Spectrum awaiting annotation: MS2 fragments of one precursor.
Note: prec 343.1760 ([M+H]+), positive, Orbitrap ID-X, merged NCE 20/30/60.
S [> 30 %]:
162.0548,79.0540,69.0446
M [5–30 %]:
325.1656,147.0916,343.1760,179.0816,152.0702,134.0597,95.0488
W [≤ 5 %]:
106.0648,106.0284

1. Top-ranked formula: C18H22N4O3
2. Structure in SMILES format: O=C(NC1CC(Cn2cccn2)CC1O)c1cnc2c(c1)CCCO2
